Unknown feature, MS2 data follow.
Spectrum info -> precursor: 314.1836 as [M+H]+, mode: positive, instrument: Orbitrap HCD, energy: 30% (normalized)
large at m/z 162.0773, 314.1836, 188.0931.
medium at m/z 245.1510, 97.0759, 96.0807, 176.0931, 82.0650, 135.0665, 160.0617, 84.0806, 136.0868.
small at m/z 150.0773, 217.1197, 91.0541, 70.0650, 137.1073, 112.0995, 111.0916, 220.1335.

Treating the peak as [M+H]+ leaves a neutral of 314.1836 - 1.0073 = 313.1763 Da.
5 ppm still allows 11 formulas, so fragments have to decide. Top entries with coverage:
C14H19N9 -0.1 ppm, 99%
C11H20FN9O -3.7 ppm, 77%
C13H23F4N3O -4.5 ppm, 44%
Taking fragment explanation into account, C14H19N9 ranks highest (-0.1 ppm; RDBE 10).
The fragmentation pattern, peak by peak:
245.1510 C12H17N6+, loss of C2H3N3
188.0931 C9H10N5+, loss of C5H10N4
176.0931 C8H10N5+, loss of C6H10N4
162.0773 C7H8N5+, loss of C7H12N4
160.0617 C7H6N5+, loss of C7H14N4
135.0665 C6H7N4+, loss of C8H13N5
97.0759 C5H9N2+, loss of C9H11N7
96.0807 C6H10N+, loss of C8H10N8
82.0650 C5H8N+, loss of C9H12N8
Candidate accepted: C(Cn1ccnn1)N(C)C1CN(c2ccc3nnc(C)n3n2)C1, C14H19N9.
